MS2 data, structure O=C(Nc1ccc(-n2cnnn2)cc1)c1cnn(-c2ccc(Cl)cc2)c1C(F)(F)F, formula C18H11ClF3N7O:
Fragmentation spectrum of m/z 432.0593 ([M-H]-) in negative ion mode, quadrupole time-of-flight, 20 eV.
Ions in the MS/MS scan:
132.0576	4%
158.0368	39%
175.0074	11% "C9H4ClN2-"
217.9996	6%
245.0099	65% "C10H5ClF3N2-"
294.0615	2%
377.0425	10%
404.0537	100%
432.0597	61% "C18H10ClF3N7O-"
CCS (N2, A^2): 201.1
